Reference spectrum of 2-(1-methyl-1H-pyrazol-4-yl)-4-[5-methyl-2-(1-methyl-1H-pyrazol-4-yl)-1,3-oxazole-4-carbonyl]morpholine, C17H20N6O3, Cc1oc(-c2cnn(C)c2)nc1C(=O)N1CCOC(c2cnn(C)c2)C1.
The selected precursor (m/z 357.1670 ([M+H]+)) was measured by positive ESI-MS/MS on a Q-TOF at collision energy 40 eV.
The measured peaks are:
• m/z: 109.040 | I: 0.25 [C5H5N2O+]
• m/z: 109.077 | I: 0.05 [C6H9N2+]
• m/z: 120.057 | I: 0.84 [C6H6N3+]
• m/z: 121.077 | I: 0.11 [C7H9N2+]
• m/z: 133.077 | I: 0.04 [C8H9N2+]
• m/z: 148.051 | I: 0.20 [C7H6N3O+]
• m/z: 150.103 | I: 0.06 [C8H12N3+]
• m/z: 162.067 | I: 0.61 [C8H8N3O+]
• m/z: 189.078 | I: 0.25 [C9H9N4O+]
• m/z: 190.062 | I: 1.00 [C9H8N3O2+]
• m/z: 233.103 | I: 0.19 [C11H13N4O2+]
• m/z: 234.090 | I: 0.04
CCS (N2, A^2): 189.2
